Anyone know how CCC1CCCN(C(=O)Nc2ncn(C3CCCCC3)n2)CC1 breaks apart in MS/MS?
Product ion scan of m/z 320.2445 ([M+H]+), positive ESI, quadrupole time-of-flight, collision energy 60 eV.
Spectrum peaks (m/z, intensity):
69.0700 [21] C5H9+
83.0853 [7] C6H11+
84.0809 [6] C5H10N+
98.0971 [14] C6H12N+
111.0306 [100] C3H3N4O+
112.1128 [6] C7H14N+
126.1279 [5] C8H16N+
128.1440 [34] C8H18N+
Ion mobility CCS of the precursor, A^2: 187.5
